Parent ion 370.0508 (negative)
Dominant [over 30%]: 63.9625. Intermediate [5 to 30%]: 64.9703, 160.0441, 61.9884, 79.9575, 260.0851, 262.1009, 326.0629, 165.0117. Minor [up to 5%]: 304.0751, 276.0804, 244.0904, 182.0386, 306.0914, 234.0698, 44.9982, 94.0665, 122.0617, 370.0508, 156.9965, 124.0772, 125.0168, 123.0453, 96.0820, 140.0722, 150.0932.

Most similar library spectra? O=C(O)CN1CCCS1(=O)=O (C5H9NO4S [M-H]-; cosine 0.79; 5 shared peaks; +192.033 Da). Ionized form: [M-H]-. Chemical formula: C16H18ClNO5S. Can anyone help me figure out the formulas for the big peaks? 260.0851 C15H15ClNO-; 160.0441 C6H10NO2S-; 79.9575 O3S-; 64.9703 HO2S-; 63.9625 O2S-. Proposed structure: O=C(O)C1CCS(=O)(=O)C12CN(C(=O)CCc1ccccc1Cl)C2. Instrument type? Orbitrap ID-X. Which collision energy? 30% (normalized).
